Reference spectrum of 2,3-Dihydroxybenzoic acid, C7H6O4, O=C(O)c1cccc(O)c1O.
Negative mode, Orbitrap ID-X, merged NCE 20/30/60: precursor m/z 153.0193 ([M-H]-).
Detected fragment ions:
strong (>30%): 108.0213 [C6H4O2-] 109.0293 [C6H5O2-] 153.0193 [C7H5O4-]
medium (5-30%): 91.0186 [C6H3O-]
weak (<5%): 65.0029 81.0343 [C5H5O-]
